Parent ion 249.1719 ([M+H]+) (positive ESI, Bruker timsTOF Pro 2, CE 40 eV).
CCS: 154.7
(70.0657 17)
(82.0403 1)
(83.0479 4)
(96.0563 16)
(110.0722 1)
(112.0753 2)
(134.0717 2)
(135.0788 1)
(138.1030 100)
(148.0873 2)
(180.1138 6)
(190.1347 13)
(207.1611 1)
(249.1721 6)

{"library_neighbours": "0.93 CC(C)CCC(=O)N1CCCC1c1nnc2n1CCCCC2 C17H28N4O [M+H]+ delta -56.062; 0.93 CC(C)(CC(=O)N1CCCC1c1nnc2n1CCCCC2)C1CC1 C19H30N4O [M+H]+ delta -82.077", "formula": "C13H20N4O", "diagnostic_ions": "70.0657 = pyrrolinium (proline/pyrrolidine immonium)", "groups": "amide; pyrrolidine", "smiles": "CC(=O)N1CCCC1c1nnc2n1CCCCC2", "name": "1-(2-{5H,6H,7H,8H,9H-[1,2,4]triazolo[4,3-a]azepin-3-yl}pyrrolidin-1-yl)ethan-1-one"}
